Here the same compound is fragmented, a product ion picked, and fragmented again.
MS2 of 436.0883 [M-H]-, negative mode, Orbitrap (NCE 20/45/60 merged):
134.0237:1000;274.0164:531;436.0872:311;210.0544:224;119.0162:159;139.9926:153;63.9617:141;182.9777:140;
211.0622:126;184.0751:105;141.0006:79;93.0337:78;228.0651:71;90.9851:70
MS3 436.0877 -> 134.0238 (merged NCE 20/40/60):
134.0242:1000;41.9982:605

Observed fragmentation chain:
C20H22NO6S2- -(C13H18O4S2)-> C7H4NO2-
Composition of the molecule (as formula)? C20H23NO6S2
Give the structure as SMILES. CC(C)Oc1ccccc1NC(=O)c1ccc(S(=O)(=O)C2CCS(=O)(=O)C2)cc1
